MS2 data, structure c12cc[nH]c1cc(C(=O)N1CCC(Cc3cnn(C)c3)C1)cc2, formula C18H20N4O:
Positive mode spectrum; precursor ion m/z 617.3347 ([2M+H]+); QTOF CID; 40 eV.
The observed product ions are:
# m/z,rel_int,Annotation
309.170,100,C18H21N4O+
144.045,13,C9H6NO+
188.142,13,
CCS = 231.4
